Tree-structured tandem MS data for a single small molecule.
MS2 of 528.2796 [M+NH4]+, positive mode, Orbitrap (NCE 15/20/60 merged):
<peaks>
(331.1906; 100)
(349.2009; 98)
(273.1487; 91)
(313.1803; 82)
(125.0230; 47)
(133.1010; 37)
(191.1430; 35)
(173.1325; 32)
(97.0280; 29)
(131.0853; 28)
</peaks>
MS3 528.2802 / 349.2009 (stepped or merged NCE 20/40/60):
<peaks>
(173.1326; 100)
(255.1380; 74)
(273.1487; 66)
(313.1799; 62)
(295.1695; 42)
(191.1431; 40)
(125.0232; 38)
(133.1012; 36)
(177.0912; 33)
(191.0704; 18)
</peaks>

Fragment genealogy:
C26H42NO10+, minus C6H13NO5 gives C20H29O5+
Q: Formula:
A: C26H38O10
Q: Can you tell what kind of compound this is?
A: Terpene glycosides
Q: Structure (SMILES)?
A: CC1(CO)C(OC2OC(CO)C(O)C(O)C2O)CCC2(C)C(C(=O)CC3=CCOC3=O)C(=C)CCC12
